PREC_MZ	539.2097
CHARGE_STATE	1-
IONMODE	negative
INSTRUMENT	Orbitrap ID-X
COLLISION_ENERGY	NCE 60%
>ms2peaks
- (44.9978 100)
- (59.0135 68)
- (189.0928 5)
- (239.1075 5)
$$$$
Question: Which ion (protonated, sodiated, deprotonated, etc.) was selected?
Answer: [M+HCOO]-
Question: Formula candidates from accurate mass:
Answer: C26H32F2O7 (-0.2 ppm), C25H30N6O3S (+3.0 ppm), C15H34ClF2N8O4P (+3.6 ppm), C17H34N8O5S2 (+4.3 ppm); 152 CHNOPSFCl formulas within 5 ppm
Question: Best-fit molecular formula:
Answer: C26H32F2O7
Question: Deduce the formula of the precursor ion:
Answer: C27H33F2O9-
Question: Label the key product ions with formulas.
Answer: 239.1075 C16H15O2-, 59.0135 C2H3O2-, 44.9978 CHO2-
Question: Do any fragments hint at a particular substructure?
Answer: 59.0135 = acetate or sugar cross-ring ion
Question: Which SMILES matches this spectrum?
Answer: CC(=O)OCC(=O)C1(OC(C)=O)C(C)CC2C3CC(F)C4=CC(=O)C=CC4(C)C3(F)C(O)CC21C
Question: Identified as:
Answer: Diflorasone diacetate
